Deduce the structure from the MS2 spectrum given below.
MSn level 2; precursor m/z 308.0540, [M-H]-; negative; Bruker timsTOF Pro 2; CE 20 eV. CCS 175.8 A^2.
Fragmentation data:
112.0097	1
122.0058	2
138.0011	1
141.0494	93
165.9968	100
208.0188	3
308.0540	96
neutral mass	309.0606
precursor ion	C13H14N3O2S2-
formula	C13H15N3O2S2
rdbe	8
smiles	O=C(CNC(=O)c1ccsc1)Nc1nc(CC)c(C)s1
